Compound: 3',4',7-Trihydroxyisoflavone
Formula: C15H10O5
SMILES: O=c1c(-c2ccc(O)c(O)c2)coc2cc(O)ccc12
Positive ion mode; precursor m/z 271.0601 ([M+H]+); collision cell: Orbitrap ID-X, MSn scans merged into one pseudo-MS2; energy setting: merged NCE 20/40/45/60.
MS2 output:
+++ [>30%]: [271.060 [C15H11O5+]]
++ [5-30%]: [253.049 [C15H9O4+] / 225.055 [C14H9O3+] / 215.070 / 197.060 / 169.065 / 141.070 / 137.023 / 115.054 / 89.038 / 81.033 [C5H5O+]]
+ [<5%]: [53.039]
